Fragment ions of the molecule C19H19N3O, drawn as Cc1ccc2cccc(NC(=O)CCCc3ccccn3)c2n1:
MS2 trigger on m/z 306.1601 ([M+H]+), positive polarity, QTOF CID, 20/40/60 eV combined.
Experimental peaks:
strong (>30%): 120.0813 148.0764
medium (5-30%): 92.0496 159.0926 306.1606
weak (<5%): 78.0340 195.0927 288.1505
